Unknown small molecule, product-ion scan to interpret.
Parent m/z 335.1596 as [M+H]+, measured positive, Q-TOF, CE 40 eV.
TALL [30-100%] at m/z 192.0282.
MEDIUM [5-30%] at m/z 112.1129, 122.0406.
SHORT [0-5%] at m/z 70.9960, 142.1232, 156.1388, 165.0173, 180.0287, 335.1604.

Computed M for [M+H]+: 335.1596 - 1.0073 = 334.1523
Formula: C18H23FN2OS, +2.4 ppm, RDBE 8 (one of 49 candidates at 10 ppm).
Breaking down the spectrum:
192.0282 C10H7FNS+, loss of C8H17NO
112.1129 C7H14N+, loss of C11H10FNOS
Structure: OCCC1CCCCCN1Cc1csc(-c2ccccc2F)n1 (C18H23FN2OS).
